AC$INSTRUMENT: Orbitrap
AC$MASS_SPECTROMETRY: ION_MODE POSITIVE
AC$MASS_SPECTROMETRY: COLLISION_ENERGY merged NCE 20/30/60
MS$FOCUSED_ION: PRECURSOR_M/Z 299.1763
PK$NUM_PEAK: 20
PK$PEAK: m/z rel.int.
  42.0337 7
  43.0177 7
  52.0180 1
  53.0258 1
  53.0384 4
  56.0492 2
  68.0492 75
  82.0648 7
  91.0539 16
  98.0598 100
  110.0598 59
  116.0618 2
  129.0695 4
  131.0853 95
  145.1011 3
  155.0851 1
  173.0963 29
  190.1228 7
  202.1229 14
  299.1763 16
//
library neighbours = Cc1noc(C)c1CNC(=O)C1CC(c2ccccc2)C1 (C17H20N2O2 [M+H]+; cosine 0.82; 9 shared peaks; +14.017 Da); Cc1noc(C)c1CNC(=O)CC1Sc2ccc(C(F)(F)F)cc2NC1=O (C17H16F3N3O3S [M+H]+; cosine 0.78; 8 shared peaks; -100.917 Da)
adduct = [M+H]+
formula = C18H22N2O2
fragments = 131.0853 C10H11+, 98.0598 C5H8NO+, 68.0492 C4H6N+
diagnostic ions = 91.0539 = benzyl/tropylium
groups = amide; benzene ring
smiles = Cc1noc(C)c1CNC(=O)CC1CCCc2ccccc21
